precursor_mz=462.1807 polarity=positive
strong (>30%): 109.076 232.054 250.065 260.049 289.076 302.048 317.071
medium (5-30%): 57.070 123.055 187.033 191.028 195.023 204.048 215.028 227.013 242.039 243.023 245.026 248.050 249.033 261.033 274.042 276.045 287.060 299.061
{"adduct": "[M+H]+", "formula": "C21H27N5O5S", "smiles": "Cc1n[nH]c(C)c1Cc1sc2c(c1C(=O)N1CC(O)CO1)c(=O)n(C)c(=O)n2CC(C)C", "name": "AR-C155858", "instrument": "Orbitrap ID-X", "collision_energy": "NCE 60"}
